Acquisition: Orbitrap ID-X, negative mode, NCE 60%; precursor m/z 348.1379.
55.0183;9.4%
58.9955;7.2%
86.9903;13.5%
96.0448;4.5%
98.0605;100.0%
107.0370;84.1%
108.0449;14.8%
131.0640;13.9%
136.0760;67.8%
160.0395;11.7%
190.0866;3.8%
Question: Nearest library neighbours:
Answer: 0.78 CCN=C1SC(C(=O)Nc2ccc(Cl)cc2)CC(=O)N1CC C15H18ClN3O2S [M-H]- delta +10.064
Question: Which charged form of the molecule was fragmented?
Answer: [M-H]-
Question: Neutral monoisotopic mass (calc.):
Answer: 349.1460
Question: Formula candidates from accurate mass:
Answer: C13H27F3NO2PS (-0.1 ppm), C14H27ClF3NOS (-0.6 ppm), C17H23N3O3S (-2.4 ppm); 32 CHNOPSFCl formulas within 5 ppm
Question: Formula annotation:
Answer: C17H23N3O3S
Question: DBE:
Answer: 8
Question: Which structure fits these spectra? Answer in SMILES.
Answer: CCN=C1SC(C(=O)Nc2cccc(OCC)c2)CC(=O)N1CC
